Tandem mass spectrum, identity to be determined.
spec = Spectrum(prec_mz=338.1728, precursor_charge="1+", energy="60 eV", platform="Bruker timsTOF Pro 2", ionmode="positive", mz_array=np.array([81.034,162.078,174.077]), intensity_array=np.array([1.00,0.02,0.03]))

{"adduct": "[M+H]+", "formula": "C17H19N7O", "groups": "tertiary amine; nitrile; piperazine; furan; pyrazole; pyrimidine", "smiles": "C1CN(Cc2ccco2)CCN1c1ncnc2c1cnn2CCC#N"}
